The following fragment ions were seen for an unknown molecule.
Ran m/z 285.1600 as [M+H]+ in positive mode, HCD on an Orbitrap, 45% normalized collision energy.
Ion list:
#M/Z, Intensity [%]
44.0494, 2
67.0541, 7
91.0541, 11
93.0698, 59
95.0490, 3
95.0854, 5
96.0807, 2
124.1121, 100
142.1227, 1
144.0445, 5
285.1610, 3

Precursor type [M+H]+; M(neutral) = 285.1600 - 1.0073 = 284.1527 Da.
Neutral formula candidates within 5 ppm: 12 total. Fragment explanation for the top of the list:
C8H22FN6O2P +0.5 ppm, 62%
C17H20N2O2 +0.9 ppm, 100%
C10H20N8S -1.5 ppm, 95%
C14H21FN2O3 -3.2 ppm, 98%
C12H21ClN6 +3.9 ppm, 98%
Explained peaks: C17H20N2O2 ties C12H21ClN6. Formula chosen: C17H20N2O2 (+0.9 ppm, RDBE 9).
Interpretation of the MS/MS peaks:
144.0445 C9H6NO+, loss of C8H15NO
124.1121 C8H14N+, loss of C9H7NO2
95.0854 C7H11+, loss of C10H10N2O2
95.0490 C6H7O+, loss of C11H14N2O
93.0698 C7H9+, loss of C10H12N2O2
91.0541 C7H7+, loss of C10H14N2O2
67.0541 C5H7+, loss of C12H14N2O2
Substructure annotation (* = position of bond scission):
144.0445 *C(=O)c1c[nH]c2ccccc12
124.1121 *C1CC2CCC(C1)N2C
Thus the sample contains tropisetron (C17H20N2O2), drawn as CN1C2CCC1CC(OC(=O)c1c[nH]c3ccccc13)C2.
